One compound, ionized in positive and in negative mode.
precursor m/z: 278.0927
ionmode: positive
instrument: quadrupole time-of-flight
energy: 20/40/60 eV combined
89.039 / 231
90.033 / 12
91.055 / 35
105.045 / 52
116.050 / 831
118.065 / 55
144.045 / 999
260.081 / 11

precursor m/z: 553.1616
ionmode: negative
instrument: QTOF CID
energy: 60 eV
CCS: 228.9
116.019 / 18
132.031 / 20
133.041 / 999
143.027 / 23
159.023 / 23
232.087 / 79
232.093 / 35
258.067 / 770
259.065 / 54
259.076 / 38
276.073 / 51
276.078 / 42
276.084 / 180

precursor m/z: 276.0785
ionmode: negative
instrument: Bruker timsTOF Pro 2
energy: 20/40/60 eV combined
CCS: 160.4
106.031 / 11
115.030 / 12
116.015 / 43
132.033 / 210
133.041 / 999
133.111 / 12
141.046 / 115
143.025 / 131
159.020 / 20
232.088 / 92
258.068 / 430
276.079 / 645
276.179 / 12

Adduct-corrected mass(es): 277.0854 from 278.0927 as [M+H]+, 277.0844 from 553.1616 as [2M-H]-, 277.0858 from 276.0785 as [M-H]-.
Question: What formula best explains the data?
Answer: C16H11N3O2
Question: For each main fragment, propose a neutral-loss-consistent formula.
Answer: from the [2M-H]- precursor, 276.078 C16H10N3O2-; 258.067 C16H8N3O-; 232.087 C15H10N3-; 133.041 C7H5N2O-
Question: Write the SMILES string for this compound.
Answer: N#Cc1ccc(O)c(NC(=O)c2cccc3cc[nH]c23)c1
